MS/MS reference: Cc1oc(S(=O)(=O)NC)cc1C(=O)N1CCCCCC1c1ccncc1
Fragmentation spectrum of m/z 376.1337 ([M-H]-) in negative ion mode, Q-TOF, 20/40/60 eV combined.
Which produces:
strong (>30%): 376.1345 [C18H22N3O4S-] 93.9970 [CH4NO2S-]
medium (5-30%): 241.1350 [C15H17N2O-] 185.0712 [C11H9N2O-] 64.9710 [HO2S-] 283.1465 [C17H19N2O2-] 334.1227 [C16H20N3O3S-] 63.9624 [O2S-]
weak (<5%): 239.1184 [C15H15N2O-] 281.1285 [C17H17N2O2-] 255.1512 [C16H19N2O-]
